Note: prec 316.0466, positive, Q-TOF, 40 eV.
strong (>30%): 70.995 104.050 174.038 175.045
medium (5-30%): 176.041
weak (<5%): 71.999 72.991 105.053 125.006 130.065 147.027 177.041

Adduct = [M+H]+
Neutral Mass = 315.0388
Precursor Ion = C16H14NO2S2+
Fragments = 174.038 C10H8NS+
Formula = C16H13NO2S2
Rdbe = 11
Groups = benzene ring; thiazole
Smiles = O=S(=O)(Cc1csc(-c2ccccc2)n1)c1ccccc1
Name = 4-[(benzenesulfonyl)methyl]-2-phenyl-1,3-thiazole
